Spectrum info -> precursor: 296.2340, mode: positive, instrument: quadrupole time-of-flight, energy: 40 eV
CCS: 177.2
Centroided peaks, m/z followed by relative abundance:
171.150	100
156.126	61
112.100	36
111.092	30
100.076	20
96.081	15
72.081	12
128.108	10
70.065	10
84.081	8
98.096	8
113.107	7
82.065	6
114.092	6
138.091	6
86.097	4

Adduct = [M+H]+
Precursor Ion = C16H30N3O2+
Formula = C16H29N3O2
Rdbe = 4
Groups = alcohol; tertiary amine; piperazine
Smiles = CC(O)CN1CCN(Cc2ncc(C(C)(C)C)o2)CC1C
